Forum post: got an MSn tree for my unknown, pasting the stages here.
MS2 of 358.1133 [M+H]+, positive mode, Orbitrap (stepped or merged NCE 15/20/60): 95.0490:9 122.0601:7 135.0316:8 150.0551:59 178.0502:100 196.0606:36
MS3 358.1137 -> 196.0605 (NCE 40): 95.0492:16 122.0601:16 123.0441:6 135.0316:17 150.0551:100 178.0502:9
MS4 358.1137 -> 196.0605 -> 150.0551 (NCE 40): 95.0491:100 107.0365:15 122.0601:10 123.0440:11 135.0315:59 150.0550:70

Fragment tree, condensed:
C15H20NO9+ -(C6H10O5)-> C9H10NO4+ -(CH2O2)-> C8H8NO2+
Formula	C15H19NO9
Smiles	COc1ccc2c(c1)OC(OC1OC(CO)C(O)C(O)C1O)C(=O)N2
Name	(2S,3R,4S,5S,6R)-2-[[(2R)-3-hydroxy-7-methoxy-2H-1,4-benzoxazin-2-yl]oxy]-6-(hydroxymethyl)oxane-3,4,5-triol
